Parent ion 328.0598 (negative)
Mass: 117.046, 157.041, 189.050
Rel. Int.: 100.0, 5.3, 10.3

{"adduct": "[M-H]-", "formula": "C16H15N3OS2", "fragments": "189.050 C10H9N2S-", "smiles": "Cc1csc(-c2ccc(NC(=O)CCc3nccs3)cc2)n1", "name": "N-[4-(4-methyl-1,3-thiazol-2-yl)phenyl]-3-(1,3-thiazol-2-yl)propanamide", "instrument": "Bruker timsTOF Pro 2", "collision_energy": "60 eV", "ccs": "183.9"}
